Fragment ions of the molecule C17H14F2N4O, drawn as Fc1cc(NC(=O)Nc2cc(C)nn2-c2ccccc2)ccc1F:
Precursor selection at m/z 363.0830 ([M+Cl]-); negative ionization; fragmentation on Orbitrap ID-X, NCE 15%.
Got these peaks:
{"moz": [327.1048,172.0878,128.0324],
 "h": [100,49,4]}
